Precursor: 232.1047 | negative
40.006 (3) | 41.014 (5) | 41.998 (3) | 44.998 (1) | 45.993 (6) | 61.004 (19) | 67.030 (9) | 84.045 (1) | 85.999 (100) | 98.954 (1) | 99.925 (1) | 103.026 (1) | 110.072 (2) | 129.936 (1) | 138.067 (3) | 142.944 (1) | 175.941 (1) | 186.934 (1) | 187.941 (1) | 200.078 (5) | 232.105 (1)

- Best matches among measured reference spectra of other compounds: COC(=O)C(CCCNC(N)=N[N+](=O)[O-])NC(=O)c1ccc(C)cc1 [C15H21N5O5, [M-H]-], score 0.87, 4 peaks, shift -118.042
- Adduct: [M-H]-
- Predicted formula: C7H15N5O4
- Fragment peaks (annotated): 85.999 CN3O2-; 67.030 C3H3N2-; 61.004 HN2O2-; 45.993 NO2-; 41.014 CHN2-
- Candidate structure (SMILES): COC(=O)C(N)CCCN=C(N)N[N+](=O)[O-]
- Which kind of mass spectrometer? Orbitrap ID-X, MSn scans merged into one pseudo-MS2
- Energy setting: NCE 15/20/40/60 merged
